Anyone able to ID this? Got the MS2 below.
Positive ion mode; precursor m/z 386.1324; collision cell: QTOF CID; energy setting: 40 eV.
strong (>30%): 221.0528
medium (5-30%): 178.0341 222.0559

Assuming [M+H]+, what neutral mass results? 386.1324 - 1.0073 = 385.1251 Da.
120 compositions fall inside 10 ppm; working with C20H17F2N3O3 (+3.4 ppm; RDBE 13).
Diagnostic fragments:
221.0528 C11H7F2N2O+, loss of C9H11NO2
178.0341 C9H4F2N2+, loss of C11H14NO3
Assign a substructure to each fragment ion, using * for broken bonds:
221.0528 *C(=O)c1cc(C)n(-c2ccc(F)cc2F)n1
178.0341 *c1cc(*)n(-c2ccc(F)cc2F)n1
Hence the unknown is COc1ccc2c(c1)N(C(=O)c1cc(C)n(-c3ccc(F)cc3F)n1)CCO2, corresponding to C20H17F2N3O3.
